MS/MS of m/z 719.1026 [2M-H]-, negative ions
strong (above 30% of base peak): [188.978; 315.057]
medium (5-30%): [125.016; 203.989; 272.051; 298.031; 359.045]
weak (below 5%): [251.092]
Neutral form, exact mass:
360.0547
What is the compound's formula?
C14H17ClN2O5S
Determine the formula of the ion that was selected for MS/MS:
C28H33Cl2N4O10S2-
Annotated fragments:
315.057 C13H16ClN2O3S-, 298.031 C13H13ClNO3S-, 272.051 C12H15ClNO2S-, 203.989 C7H7ClNO2S-, 188.978 C7H6ClO2S-
Inferred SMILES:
Cc1c(C(=O)O)cc(Cl)cc1S(=O)(=O)N1CCC(C(N)=O)CC1
Instrument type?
Bruker timsTOF Pro 2
CE:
60 eV
Collision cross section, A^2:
246.1
